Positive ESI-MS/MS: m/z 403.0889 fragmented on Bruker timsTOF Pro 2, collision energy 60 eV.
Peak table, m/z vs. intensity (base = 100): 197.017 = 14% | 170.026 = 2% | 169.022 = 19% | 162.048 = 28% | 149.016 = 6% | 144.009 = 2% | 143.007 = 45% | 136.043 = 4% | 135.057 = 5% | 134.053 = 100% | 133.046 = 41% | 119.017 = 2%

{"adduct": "[M+H]+", "neutral_mass": "402.0816", "formula": "C17H20ClFN2O4S", "fragments": "136.043 C4H10NO2S+, 134.053 C9H7F+, 133.046 C9H6F+", "smiles": "O=C(CCNC(=O)C1CC1c1c(F)cccc1Cl)NC1CCS(=O)(=O)C1"}
